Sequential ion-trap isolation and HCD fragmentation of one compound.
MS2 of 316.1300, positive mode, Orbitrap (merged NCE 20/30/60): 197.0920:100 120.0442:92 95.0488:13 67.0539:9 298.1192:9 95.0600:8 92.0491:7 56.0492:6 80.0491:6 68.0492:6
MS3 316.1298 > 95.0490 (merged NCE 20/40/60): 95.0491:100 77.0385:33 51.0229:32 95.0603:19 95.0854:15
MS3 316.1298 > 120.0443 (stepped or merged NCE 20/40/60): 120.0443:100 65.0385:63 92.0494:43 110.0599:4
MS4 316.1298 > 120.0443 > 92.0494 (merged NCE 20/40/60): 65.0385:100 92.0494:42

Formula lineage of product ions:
C16H18N3O4+ -(C10H11N3O3)-> C6H7O+
C16H18N3O4+ -(C9H12N2O3)-> C7H6NO+ -(CO)-> C6H6N+
{"adduct": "[M+H]+", "formula": "C16H17N3O4", "smiles": "CCc1n[nH]c(=O)c(C(=O)Nc2ccc(C(=O)O)cc2)c1CC"}
